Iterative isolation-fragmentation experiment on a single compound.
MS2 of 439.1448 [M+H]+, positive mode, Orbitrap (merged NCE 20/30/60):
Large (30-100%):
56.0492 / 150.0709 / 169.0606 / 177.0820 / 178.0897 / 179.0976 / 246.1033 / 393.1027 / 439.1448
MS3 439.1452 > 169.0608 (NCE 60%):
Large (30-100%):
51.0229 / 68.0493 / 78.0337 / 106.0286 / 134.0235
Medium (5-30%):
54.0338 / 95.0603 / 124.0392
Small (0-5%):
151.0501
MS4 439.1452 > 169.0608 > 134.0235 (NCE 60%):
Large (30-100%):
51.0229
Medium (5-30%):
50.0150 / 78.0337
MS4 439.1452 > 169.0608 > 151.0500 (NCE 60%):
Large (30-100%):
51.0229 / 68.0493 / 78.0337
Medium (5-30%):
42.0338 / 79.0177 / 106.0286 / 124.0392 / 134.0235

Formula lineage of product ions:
C19H24FN4O5S+ -(C12H15FN2O2S)-> C7H9N2O3+ -(H5NO)-> C7H4NO2+
C19H24FN4O5S+ -(C12H15FN2O2S)-> C7H9N2O3+ -(H2O)-> C7H7N2O2+
{"formula": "C19H23FN4O5S", "smiles": "CCOC(=O)C1=CN(CC(=O)N2CCN(c3ccc(F)cc3)CC2)S(=O)(=O)N=C1C"}
